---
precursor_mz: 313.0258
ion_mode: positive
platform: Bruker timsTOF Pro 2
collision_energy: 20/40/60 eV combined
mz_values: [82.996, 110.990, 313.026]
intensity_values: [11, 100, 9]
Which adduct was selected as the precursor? [M+H]+
Neutral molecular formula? C13H7F3N2O2S
Report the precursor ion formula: C13H8F3N2O2S+
2D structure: Fc1ccc(OC(F)F)cc1-c1noc(-c2ccsc2)n1
